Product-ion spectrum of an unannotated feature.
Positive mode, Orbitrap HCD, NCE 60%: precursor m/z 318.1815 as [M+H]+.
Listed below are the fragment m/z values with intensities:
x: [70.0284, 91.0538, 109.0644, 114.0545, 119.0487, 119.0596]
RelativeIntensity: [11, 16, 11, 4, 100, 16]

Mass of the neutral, [M+H]+ basis: 318.1815 - 1.0073 = 317.1742 Da
14 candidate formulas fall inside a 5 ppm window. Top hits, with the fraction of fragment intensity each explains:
C17H23N3O3 +0.9 ppm, 90%
C10H23N9OS -1.3 ppm, 87%
C14H24FN3O4 -2.7 ppm, 27%
C11H24N7O2P +4.1 ppm, 90%
Coverage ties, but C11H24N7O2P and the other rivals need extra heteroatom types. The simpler C17H23N3O3 is right (+0.9 ppm; RDBE 8).
Fragment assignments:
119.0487 C8H7O+, loss of C9H17N3O2
114.0545 C5H8NO2+, loss of C12H16N2O
91.0538 C7H7+, loss of C10H17N3O3
70.0284 C3H4NO+, loss of C14H20N2O2
Fragments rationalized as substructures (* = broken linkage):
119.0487 *C(=O)c1ccc(C)cc1
114.0545 *C(=O)N1CCOCC1
91.0538 *c1ccc(C)cc1
So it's Cc1ccc(C(=O)N2CCN(C(=O)N3CCOCC3)CC2)cc1, which fits C17H23N3O3.
